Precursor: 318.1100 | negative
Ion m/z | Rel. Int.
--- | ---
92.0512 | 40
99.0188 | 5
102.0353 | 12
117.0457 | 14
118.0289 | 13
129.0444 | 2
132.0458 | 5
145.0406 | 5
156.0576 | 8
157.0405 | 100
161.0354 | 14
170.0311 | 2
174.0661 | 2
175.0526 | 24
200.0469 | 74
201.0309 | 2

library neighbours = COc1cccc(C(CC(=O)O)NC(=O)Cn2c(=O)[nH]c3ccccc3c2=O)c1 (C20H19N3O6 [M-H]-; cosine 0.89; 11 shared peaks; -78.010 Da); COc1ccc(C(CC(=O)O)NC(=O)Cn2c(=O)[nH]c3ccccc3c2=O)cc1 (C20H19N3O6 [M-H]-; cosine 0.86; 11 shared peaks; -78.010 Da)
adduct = [M-H]-
neutral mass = 319.1168
candidate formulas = C15H17N3O5 (+1.4 ppm), C13H19F2N3O2S (+2.1 ppm), C9H18N7O4P (+4.7 ppm), C14H20F2NO3P (+7.5 ppm), C11H13N9O3 (+9.8 ppm); 50 CHNOPSFCl formulas within 10 ppm
formula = C15H17N3O5
precursor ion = C15H16N3O5-
groups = ester, amide, methoxy, benzene ring, pyrimidine
smiles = COC(=O)CC(C)NC(=O)Cn1c(=O)[nH]c2ccccc2c1=O
name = methyl 3-[2-(2,4-dioxo-1,2,3,4-tetrahydroquinazolin-3-yl)acetamido]butanoate
instrument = Bruker timsTOF Pro 2
collision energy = 60 eV
ccs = 169.9
